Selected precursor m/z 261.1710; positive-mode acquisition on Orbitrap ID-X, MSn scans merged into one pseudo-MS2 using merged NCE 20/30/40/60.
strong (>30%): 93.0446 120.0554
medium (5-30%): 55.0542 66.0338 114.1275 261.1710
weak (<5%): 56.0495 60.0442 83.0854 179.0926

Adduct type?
[M+H]+
Formulas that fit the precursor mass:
C14H20N4O (0.0 ppm), C14H28S2 (+1.8 ppm), C11H21FN4O2 (-4.3 ppm)
Formula:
C14H20N4O
Formula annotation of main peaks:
179.0926 C8H11N4O+, 120.0554 C6H6N3+, 114.1275 C7H16N+, 93.0446 C5H5N2+, 83.0854 C6H11+, 66.0338 C4H4N+, 55.0542 C4H7+
Please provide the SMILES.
CN(C(=O)C1NCc2ncncc21)C1CCCCC1
